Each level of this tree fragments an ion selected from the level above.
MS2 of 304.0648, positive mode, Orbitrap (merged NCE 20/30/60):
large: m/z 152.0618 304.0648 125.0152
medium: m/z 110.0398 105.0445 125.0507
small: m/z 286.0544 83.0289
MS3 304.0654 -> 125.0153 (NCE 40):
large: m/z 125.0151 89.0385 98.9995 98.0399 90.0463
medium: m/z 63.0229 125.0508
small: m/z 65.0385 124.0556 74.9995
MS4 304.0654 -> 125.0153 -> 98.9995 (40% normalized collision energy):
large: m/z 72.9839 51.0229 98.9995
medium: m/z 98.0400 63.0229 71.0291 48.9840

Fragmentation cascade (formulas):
C15H12ClFN3O+ -(C8H6FN3O)-> C7H6Cl+ -(C2H2)-> C5H4Cl+
Which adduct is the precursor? [M+H]+. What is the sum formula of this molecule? C15H11ClFN3O. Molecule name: EDJ-MED-c8e7a002-13. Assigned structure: c1c(Cl)cccc1CC(=O)Nc1n[nH]c2cccc(F)c12.
